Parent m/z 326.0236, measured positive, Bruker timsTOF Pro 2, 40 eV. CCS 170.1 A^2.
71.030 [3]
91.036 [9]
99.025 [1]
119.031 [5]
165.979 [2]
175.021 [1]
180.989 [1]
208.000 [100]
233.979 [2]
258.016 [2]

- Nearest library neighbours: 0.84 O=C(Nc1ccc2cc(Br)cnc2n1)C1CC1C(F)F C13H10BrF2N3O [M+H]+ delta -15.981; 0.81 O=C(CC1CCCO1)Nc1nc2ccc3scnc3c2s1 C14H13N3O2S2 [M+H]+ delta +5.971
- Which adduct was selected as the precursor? [M+H]+
- Formula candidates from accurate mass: C13H9F2N3OS2 (+2.5 ppm), C10H8ClN7O2S (+4.5 ppm), C9H15ClF3NO2S2 (-6.6 ppm); 85 CHNOPSFCl formulas within 10 ppm
- Formula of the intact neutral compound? C13H9F2N3OS2
- Major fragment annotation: 208.000 C8H6N3S2+, 119.031 C5H5F2O+, 91.036 C4H5F2+
- Structure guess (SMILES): C1C(C(=O)Nc2nc3ccc4scnc4c3s2)CC1(F)F
